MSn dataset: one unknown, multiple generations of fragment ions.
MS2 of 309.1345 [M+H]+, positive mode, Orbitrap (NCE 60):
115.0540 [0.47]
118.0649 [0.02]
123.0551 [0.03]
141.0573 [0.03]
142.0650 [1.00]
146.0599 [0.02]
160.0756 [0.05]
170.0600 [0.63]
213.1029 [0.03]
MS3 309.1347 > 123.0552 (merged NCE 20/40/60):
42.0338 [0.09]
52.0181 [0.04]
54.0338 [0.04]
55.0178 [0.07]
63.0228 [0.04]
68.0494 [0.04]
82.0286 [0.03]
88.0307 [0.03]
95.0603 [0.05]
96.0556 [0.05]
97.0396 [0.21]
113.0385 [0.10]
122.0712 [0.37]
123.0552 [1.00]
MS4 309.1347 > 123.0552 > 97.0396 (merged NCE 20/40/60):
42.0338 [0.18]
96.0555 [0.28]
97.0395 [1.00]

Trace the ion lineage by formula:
C17H17N4O2+ -(C11H10N2O)-> C6H7N2O+ -(C2H2)-> C4H5N2O+
Q: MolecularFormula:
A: C17H16N4O2
Q: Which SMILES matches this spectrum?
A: O=C(NCCn1ncccc1=O)c1ccc(-n2cccc2)cc1
